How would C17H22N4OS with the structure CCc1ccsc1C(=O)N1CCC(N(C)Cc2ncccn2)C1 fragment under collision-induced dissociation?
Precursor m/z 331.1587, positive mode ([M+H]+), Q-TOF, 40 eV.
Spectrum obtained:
139.022 (100, C7H7OS+), 111.027 (9, C6H7S+), 141.017 (5), 208.080 (5, C11H14NOS+), 96.045 (4, C5H6NO+), 97.011 (4, C5H5S+), 124.087 (3, C6H10N3+), 77.039 (2)
CCS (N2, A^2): 174.0
